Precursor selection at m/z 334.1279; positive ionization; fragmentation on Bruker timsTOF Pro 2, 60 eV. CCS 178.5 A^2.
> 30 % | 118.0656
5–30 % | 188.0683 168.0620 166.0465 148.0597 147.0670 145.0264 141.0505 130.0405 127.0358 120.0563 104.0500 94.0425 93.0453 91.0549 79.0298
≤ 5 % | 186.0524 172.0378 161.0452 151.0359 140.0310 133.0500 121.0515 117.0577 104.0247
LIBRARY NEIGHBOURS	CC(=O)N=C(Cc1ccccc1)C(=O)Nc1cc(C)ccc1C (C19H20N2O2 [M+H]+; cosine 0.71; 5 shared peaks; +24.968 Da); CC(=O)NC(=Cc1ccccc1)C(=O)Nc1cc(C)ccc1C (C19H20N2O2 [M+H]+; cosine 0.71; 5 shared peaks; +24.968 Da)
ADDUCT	[M+H]+
FORMULA	C16H14F3N5
NAME	3-{4-[4-(trifluoromethyl)phenyl]piperazin-1-yl}pyrazine-2-carbonitrile
SMILES	N#Cc1nccnc1N1CCN(c2ccc(C(F)(F)F)cc2)CC1
